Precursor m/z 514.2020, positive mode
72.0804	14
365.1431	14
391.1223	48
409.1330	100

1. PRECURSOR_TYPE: [M+H]+
2. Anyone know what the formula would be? C27H27N7O2S
3. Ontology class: Naphthyridines
4. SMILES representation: Cc1cnc(CNC(=O)c2c(=O)c3ccc(N4CCCN(C)CC4)nc3n3c2sc2ccccc23)cn1
5. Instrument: Orbitrap ID-X
6. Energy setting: NCE 30%
